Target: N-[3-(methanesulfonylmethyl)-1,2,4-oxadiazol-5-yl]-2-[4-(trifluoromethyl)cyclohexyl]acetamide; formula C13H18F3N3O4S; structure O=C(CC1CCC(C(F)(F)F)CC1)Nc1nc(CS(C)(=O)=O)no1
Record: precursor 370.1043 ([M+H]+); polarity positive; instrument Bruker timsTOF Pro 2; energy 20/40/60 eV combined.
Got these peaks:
ion 99.043: 20; ion 125.076: 4 "C8H10F+"; ion 145.083: 5 "C8H11F2+"; ion 165.089: 3 "C8H12F3+"; ion 178.029: 100; ion 180.025: 6; ion 193.084: 2 "C9H12F3O+"; ion 370.105: 2 "C13H19F3N3O4S+"
CCS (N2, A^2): 184.3
